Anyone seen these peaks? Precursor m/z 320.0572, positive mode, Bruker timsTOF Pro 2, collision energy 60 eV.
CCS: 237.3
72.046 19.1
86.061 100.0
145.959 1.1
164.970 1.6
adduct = [M+H]+
neutral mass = 319.0490
candidate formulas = C12H15Cl2N3O3 (+2.7 ppm), C12H15Cl2F4N (-5.8 ppm), C8H11ClFN9S (-9.9 ppm); 70 CHNOPSFCl formulas within 10 ppm
formula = C12H15Cl2N3O3
fragments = 86.061 C4H8NO+, 72.046 C3H6NO+
smiles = c1(OCCNC(=O)C2COCCN2)ncc(Cl)cc1Cl
name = N-{2-[(3,5-dichloropyridin-2-yl)oxy]ethyl}morpholine-3-carboxamide
